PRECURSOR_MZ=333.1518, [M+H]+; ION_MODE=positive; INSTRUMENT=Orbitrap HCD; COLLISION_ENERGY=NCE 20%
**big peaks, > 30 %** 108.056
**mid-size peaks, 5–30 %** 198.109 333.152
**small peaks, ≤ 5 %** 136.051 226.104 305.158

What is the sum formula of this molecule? C17H18F2N4O
Give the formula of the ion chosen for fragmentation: C17H19F2N4O+
Structural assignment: O=C(C1NCc2[nH]ncc21)N1CCC(c2cccc(F)c2F)CC1
